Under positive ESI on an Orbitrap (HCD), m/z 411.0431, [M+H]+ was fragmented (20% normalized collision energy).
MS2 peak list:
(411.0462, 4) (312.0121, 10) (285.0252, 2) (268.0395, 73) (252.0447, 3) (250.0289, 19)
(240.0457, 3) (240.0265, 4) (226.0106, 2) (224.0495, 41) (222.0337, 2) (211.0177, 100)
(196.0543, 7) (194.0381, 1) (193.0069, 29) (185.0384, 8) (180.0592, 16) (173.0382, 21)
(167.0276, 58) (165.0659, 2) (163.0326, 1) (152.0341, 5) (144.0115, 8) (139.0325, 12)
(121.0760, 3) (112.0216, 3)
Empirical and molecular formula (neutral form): C15H14N4O6S2
Which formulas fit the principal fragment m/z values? 268.0395 C10H10N3O4S+, 211.0177 C8H7N2O3S+, 167.0276 C7H7N2OS+
Note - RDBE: 11
Give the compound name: ceftibuten
Assigned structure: Nc1nc(C(=CCC(=O)O)C(=O)NC2C(=O)N3C(C(=O)O)=CCSC23)cs1
